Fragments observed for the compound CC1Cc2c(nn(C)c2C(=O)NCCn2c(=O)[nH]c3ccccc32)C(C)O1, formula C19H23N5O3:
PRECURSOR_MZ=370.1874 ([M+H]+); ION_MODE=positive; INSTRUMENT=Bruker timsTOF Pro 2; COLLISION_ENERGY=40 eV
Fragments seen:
[106.065]=12 (C7H8N+); [119.061]=8 (C7H7N2+); [121.077]=5 (C7H9N2+); [132.069]=7 (C8H8N2+); [147.092]=26 (C9H11N2+); [149.072]=100 (C8H9N2O+); [149.108]=5 (C9H13N2+); [161.071]=27 (C9H9N2O+); [175.087]=71 (C10H11N2O+); [193.098]=26 (C10H13N2O2+); [204.077]=6 (C10H10N3O2+); [218.129]=5 (C12H16N3O+)
CCS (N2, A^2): 192.7
